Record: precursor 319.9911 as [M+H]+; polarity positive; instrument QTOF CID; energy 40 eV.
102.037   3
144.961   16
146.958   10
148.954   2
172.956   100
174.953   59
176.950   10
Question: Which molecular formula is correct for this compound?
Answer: C12H11Cl2NO3S
Question: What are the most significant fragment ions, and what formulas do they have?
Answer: 172.956 C7H3Cl2O+, 144.961 C6H3Cl2+
Question: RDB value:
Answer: 7
Question: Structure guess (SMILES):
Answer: c1c(Cl)ccc(C(=O)NC2(C(=O)O)CCSC2)c1Cl
